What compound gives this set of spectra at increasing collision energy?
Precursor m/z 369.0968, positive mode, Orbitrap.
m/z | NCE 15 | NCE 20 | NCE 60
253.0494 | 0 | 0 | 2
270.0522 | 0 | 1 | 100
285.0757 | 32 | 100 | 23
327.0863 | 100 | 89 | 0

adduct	[M+H]+
fragments	327.0863 C18H15O6+; 285.0757 C16H13O5+
formula	C20H16O7
smiles	O(C(C)=O)c1cc(OC(C)=O)c(OC)c2oc(-c3ccccc3)cc(=O)c12
name	5,7-Diacetoxy-8-methoxyflavone
